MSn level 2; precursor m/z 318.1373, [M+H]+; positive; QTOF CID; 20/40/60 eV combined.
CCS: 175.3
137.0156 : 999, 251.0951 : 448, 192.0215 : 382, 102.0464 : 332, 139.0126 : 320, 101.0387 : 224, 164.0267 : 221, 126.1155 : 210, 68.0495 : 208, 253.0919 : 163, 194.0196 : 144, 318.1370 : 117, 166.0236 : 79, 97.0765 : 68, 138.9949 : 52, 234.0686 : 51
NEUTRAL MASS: 317.1295
FORMULA: C17H20ClN3O
PRECURSOR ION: C17H21ClN3O+
SMILES: c1(Cl)cccc(-c2nc(CN(C3CC3)C3CCNC3)co2)c1
